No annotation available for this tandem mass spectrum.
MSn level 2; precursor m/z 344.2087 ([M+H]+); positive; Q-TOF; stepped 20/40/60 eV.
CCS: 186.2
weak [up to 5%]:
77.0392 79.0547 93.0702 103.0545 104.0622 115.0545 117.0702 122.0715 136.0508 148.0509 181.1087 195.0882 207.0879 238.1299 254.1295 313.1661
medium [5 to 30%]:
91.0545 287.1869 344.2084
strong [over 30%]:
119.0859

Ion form [M+H]+; neutral M computed as 344.2087 - 1.0073 = 343.2014.
Formula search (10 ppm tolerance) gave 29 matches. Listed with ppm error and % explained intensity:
C15H26FN5O3 -1.6 ppm, 96%
C18H25N5O2 +1.7 ppm, 100%
C18H33NOS2 +3.1 ppm, 90%
C13H26ClN9 +4.2 ppm, 99%
C16H24F3N5 +8.9 ppm, 94%
Of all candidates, C18H25N5O2 explains the product ions best (+1.7 ppm, RDBE 9).
Peak-by-peak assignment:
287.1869 C16H23N4O+, loss of C2H3NO
181.1087 C8H13N4O+, loss of C10H13NO
119.0859 C9H11+, loss of C9H15N5O2
117.0702 C9H9+, loss of C9H17N5O2
91.0545 C7H7+, loss of C11H19N5O2; benzyl/tropylium
Observed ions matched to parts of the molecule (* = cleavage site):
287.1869 *Cn1nc(NC(=O)N(C)Cc2c(C)cccc2C)cc1C
181.1087 *CN(C)C(=O)Nc1cc(C)n(C*)n1
119.0859 *Cc1c(C)cccc1C
117.0702 *Cc1c(C)cccc1C
The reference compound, CNC(=O)Cn1nc(NC(=O)N(C)Cc2c(C)cccc2C)cc1C, has the formula C18H25N5O2.
